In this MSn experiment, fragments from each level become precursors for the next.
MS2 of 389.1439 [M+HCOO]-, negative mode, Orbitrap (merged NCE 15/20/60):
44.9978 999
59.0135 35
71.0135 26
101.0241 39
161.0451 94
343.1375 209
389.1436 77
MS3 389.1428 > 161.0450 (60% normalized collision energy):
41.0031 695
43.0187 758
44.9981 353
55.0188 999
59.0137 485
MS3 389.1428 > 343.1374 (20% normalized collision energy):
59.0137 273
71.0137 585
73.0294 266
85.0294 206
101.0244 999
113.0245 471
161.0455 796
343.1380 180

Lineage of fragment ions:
C17H25O10- -(C11H16O5)-> C6H9O5-
C17H25O10- -(CH2O2)-> C16H23O8-
1. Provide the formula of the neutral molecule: C16H24O8
2. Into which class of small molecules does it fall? Carbohydrates and carbohydrate conjugates
3. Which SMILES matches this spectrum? COc1ccc(C(OC2OC(CO)C(O)C(O)C2O)C(C)O)cc1
4. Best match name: 2-[2-hydroxy-1-(4-methoxyphenyl)propoxy]-6-(hydroxymethyl)oxane-3,4,5-triol
